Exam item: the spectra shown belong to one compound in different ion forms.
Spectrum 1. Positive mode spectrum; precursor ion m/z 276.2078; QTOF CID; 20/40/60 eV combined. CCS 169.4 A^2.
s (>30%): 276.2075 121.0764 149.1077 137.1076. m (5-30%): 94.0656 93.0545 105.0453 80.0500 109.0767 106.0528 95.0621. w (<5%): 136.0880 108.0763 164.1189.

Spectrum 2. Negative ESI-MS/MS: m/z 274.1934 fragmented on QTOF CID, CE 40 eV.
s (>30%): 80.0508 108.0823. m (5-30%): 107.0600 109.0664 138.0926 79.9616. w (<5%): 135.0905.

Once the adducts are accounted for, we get 275.2005 from 276.2078 as [M+H]+; 275.2007 from 274.1934 as [M-H]-.
formula: C16H25N3O
fragments: from the [M-H]- precursor, 138.0926 C8H12NO-, 109.0664 C7H9O-, 108.0823 C7H10N-, 107.0600 C6H7N2-, 80.0508 C5H6N-
smiles: C=C(C)CC(C)C(=O)NCc1c(C2CCC2)cnn1C
